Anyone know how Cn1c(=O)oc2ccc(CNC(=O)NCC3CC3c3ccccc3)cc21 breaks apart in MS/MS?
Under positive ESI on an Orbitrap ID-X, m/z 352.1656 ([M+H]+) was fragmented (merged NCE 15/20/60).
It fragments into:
91.054 = 33; 129.070 = 5; 131.085 = 48; 134.060 = 6; 148.112 = 100; 162.055 = 41; 205.061 = 6; 352.166 = 5
